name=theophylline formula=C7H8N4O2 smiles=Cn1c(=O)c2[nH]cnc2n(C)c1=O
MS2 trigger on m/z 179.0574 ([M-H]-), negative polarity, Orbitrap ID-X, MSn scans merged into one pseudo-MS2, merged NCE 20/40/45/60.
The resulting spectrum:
[
41.9983 , 62 <CNO->
44.9978 , 66
65.9983 , 248
67.0300 , 52
79.0174 , 149
92.0253 , 103
94.0409 , 285
107.0124 , 242
108.0203 , 79
122.0358 , 545
135.0073 , 174 <C5HN3O2->
135.0311 , 321 <C5H3N4O->
164.0339 , 882 <C6H4N4O2->
179.0573 , 1000 <C7H7N4O2->
]
